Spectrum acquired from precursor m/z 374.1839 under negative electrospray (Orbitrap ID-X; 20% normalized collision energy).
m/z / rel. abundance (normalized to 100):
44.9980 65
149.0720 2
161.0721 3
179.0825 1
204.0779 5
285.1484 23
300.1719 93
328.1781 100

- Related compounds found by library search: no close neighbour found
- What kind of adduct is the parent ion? [M+HCOO]-
- Elemental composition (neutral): C17H23N5O2
- Any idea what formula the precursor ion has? C18H24N5O4-
- Fragment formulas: 328.1781 C17H22N5O2-
- Write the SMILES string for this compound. COc1ccc(-c2cn(CC(=O)NC3CCCCCC3)nn2)cn1
